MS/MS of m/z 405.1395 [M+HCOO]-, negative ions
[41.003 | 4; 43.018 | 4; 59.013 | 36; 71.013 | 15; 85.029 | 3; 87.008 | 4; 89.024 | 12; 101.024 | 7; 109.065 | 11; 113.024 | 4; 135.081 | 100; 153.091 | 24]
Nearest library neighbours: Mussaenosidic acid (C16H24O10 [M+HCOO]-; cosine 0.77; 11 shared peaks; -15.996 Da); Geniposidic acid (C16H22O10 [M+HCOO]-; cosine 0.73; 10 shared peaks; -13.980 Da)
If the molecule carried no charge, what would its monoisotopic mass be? 360.1420
Which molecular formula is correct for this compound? C16H24O9
Assign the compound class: Terpene glycosides
NP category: Terpenoids > Monoterpenoids > Iridoids monoterpenoids
So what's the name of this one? 8-Epideoxyloganic acid
Give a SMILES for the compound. CC1CCC2C(C(=O)O)=COC(OC3OC(CO)C(O)C(O)C3O)C12
Name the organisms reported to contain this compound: Argylia radiata, Nepeta cataria, Pedicularis verticillata, Pedicularis kansuensis and 4 more
Instrument: Orbitrap ID-X
CE: 60% (normalized)
